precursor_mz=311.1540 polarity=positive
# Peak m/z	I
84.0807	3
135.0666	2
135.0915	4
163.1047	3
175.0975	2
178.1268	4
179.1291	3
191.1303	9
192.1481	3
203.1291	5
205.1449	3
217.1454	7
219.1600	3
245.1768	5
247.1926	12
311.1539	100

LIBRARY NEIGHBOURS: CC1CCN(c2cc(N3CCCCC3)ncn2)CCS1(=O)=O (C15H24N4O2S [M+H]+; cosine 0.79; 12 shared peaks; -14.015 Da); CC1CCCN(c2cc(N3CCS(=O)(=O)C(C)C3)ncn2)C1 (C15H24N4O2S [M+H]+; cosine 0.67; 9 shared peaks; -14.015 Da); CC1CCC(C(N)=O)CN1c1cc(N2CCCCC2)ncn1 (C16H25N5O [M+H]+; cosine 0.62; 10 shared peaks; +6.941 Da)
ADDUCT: [M+H]+
FORMULA: C14H22N4O2S
DIAGNOSTIC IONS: 84.0807 = tetrahydropyridinium (piperidine type)
SMILES: CC1CN(c2cc(N3CCCCC3)ncn2)CCS1(=O)=O
INSTRUMENT: Bruker timsTOF Pro 2
COLLISION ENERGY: stepped 20/40/60 eV
CCS: 177.6
